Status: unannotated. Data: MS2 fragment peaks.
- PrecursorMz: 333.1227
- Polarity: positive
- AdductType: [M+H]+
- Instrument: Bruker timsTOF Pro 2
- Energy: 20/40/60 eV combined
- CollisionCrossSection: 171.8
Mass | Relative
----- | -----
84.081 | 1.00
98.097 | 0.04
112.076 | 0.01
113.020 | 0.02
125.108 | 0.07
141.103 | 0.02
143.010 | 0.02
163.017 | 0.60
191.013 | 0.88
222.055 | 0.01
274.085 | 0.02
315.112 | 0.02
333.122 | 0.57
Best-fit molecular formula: C15H16F4N2O2. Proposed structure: CN(C(=O)c1ccc(F)c(C(F)(F)F)c1)C1CCCCNC1=O.
